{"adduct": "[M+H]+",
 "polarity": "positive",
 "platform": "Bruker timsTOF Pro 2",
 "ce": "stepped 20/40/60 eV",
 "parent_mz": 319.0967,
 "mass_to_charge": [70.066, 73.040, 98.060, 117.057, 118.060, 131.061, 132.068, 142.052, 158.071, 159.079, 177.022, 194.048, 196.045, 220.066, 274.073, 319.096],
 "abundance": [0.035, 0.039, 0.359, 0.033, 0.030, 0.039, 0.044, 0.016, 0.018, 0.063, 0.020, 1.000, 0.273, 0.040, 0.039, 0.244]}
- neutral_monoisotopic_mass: 318.0884
- Elemental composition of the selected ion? C15H16ClN4O2+
- Annotated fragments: 194.048 C9H9ClN3+; 98.060 C5H8NO+; 73.040 C2H5N2O+
- formula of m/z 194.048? C9H9ClN3+
- Lost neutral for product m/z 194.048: C6H7NO2
- What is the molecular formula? C15H15ClN4O2
- Rings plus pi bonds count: 10
- Which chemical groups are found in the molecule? amide; lactam; benzene ring; pyrazole; aryl chloride
- Structure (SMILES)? O=C1CCCC(C(=O)Nc2ccn(-c3ccccc3Cl)n2)N1
